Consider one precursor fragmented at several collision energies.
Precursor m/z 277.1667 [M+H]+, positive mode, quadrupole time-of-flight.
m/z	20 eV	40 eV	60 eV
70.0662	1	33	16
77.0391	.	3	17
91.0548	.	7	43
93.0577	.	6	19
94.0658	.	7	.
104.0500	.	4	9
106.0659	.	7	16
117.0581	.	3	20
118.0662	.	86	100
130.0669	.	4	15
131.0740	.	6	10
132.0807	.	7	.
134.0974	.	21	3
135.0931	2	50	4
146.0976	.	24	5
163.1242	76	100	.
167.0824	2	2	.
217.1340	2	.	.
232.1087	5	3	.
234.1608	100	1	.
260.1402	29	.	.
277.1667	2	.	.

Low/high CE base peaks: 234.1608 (C13H20N3O+) / 118.0662 (C8H8N+).
Peak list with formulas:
260.1402 C14H18N3O2+, 234.1608 C13H20N3O+, 163.1242 C10H15N2+, 146.0976 C10H12N+, 135.0931 C8H11N2+, 134.0974 C9H12N+, 130.0669 C9H8N+, 118.0662 C8H8N+
Formula:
C14H20N4O2
Structural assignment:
CC(NC(N)=O)C(=O)N1CCC(Nc2ccccc2)C1
